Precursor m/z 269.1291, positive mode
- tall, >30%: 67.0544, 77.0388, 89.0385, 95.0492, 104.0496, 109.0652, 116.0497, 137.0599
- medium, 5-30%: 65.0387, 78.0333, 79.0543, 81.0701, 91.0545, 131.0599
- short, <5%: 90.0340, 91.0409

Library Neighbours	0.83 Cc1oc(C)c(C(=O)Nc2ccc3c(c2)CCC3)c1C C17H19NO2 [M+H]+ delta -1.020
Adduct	[M+H]+
Candidate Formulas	C16H16N2O2 (+2.4 ppm), C10H18F2N2O4 (-6.1 ppm), C11H22FO4P (-8.0 ppm); 19 CHNOPSFCl formulas within 10 ppm
Formula	C16H16N2O2
Fragments	137.0599 C8H9O2+, 116.0497 C8H6N+, 109.0652 C7H9O+, 104.0496 C7H6N+, 95.0492 C6H7O+, 89.0385 C7H5+, 77.0388 C6H5+, 67.0544 C5H7+
Diagnostic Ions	77.0388 = phenyl
Rdbe	10
Smiles	Cc1oc(C)c(C(=O)Nc2ccc(CC#N)cc2)c1C
Instrument	Bruker timsTOF Pro 2
Collision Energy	60 eV
Ccs	169.3
